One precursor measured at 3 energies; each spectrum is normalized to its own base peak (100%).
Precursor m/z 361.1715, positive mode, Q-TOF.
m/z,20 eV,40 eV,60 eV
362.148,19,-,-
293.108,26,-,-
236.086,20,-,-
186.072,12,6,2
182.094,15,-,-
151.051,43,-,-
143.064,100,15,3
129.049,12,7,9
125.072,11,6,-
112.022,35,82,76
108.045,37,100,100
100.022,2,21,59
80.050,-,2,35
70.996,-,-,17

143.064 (C6H11N2S+) is most intense at low collision energy but is overtaken by 108.045 (C6H6NO+) at high collision energy.
Which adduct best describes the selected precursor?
[M+H]+
Q: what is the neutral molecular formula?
C18H24N4O2S
Top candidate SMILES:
CN(Cc1cnc(C)s1)C(=O)NCc1cccnc1OC1CCCC1
